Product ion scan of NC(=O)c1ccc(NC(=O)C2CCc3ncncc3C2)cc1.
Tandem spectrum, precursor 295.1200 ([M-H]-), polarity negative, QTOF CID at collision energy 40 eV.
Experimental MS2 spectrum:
135.056 = 1000
92.051 = 366
117.046 = 123
131.061 = 45
159.056 = 29
295.119 = 21
Ion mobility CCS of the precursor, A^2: 174.2
